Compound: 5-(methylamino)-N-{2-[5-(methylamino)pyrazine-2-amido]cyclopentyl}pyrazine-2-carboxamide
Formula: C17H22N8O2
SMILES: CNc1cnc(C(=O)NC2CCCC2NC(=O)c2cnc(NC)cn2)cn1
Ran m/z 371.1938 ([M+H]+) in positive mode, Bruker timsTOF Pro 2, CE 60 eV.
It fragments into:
strong (>30%): 81.0447
medium (5-30%): 66.0213 84.0806 108.0560 136.0509 218.1401
weak (<5%): 67.0541
